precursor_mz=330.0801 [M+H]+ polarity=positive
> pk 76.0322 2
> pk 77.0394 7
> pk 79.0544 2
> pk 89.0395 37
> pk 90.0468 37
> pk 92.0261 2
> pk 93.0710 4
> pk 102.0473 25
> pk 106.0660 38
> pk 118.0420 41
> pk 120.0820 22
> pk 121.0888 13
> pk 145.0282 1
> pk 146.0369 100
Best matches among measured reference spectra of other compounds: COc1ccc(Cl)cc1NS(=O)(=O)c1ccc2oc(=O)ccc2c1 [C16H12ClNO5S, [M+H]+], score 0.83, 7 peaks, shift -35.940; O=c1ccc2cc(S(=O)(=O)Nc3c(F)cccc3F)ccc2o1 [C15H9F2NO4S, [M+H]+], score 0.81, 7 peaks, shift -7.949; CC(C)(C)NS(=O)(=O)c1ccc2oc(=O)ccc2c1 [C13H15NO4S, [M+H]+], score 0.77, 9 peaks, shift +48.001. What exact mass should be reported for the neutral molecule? 329.0722. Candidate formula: C17H15NO4S. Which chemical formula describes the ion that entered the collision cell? C17H16NO4S+. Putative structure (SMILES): c1cc(=O)oc2ccc(S(=O)(=O)Nc3cc(C)cc(C)c3)cc12. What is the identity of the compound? N-(3,5-dimethylphenyl)-2-oxo-2H-chromene-6-sulfonamide. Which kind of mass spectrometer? Bruker timsTOF Pro 2. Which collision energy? 60 eV. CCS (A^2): 180.4.
